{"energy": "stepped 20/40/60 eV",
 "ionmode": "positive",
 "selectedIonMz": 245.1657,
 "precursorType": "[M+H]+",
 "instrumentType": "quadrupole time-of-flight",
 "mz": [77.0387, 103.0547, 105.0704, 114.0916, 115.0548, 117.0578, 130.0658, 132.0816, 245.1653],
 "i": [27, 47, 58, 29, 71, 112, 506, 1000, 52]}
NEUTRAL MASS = 244.1576
PRECURSOR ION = C15H21N2O+
FRAGMENTS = 132.0816 C9H10N+; 130.0658 C9H8N+; 117.0578 C8H7N+; 115.0548 C9H7+; 105.0704 C8H9+
DIAGNOSTIC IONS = 77.0387 = phenyl
FORMULA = C15H20N2O
RDBE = 7
SMILES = c1ccc2c(c1)CC(C(=O)NCCC1CC1)NC2
